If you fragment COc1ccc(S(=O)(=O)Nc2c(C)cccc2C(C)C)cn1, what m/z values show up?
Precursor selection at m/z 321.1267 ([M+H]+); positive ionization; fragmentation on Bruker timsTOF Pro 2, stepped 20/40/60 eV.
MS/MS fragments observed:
77.0260	5	C5H3N+
80.0493	6	C5H6N+
91.0545	4	C7H7+
94.0293	4	C5H4NO+
107.0732	5	C7H9N+
108.0808	4	C7H10N+
109.0528	100	C6H7NO+
119.0732	7
120.0807	9
132.0818	4	C9H10N+
133.0887	6	C9H11N+
134.0971	41	C9H12N+
148.1128	16	C10H14N+
149.1205	23	C10H15N+
174.0229	28	C6H8NO3S+
321.1278	95	C16H21N2O3S+
Ion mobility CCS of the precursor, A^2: 174.0
